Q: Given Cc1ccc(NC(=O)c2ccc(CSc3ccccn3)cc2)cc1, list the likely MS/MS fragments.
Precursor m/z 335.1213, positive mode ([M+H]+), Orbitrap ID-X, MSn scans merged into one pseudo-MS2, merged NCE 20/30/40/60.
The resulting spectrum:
63.0228:3[C5H3+] 65.0385:55 66.0461:3 89.0384:9[C7H5+] 90.0462:27[C7H6+] 91.0541:69[C7H7+] 107.0490:3[C7H7O+] 109.0647:13 118.0410:67[C8H6O+] 119.0490:100[C8H7O+] 119.0602:17 167.0728:3[C12H9N+] 169.1010:3 180.0807:3[C13H10N+] 181.0884:4[C13H11N+] 181.1014:2 196.1119:15[C14H14N+] 224.1070:53[C15H14NO+] 228.0478:2[C13H10NOS+] 335.1209:57[C20H19N2OS+]
